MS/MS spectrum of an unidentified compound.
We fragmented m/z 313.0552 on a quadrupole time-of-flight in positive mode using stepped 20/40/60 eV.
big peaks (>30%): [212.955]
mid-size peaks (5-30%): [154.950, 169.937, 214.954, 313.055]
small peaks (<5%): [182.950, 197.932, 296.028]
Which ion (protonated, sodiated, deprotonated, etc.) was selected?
[M+H]+
What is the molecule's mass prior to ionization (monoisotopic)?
312.0473
Which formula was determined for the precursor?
C13H18BrN2O2+
Assign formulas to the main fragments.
212.955 C8H6BrO2+; 169.937 C6H3BrO+; 154.950 C6H4Br+
The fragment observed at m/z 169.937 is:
C6H3BrO+
Lost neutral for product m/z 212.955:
C5H12N2
Which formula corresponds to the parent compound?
C13H17BrN2O2
Rings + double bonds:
6
Functional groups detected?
amide, methoxy, primary amine, benzene ring, piperidine, aryl bromide
Write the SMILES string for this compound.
COc1cc(Br)ccc1C(=O)N1CCC(N)CC1
